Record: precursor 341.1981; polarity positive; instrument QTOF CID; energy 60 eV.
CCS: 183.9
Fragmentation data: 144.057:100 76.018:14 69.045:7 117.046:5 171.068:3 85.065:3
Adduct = [M+H]+
Formula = C19H24N4O2
Smiles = O=C(c1cc(-n2cccn2)ccn1)N(CC1CCCO1)C1CCCC1
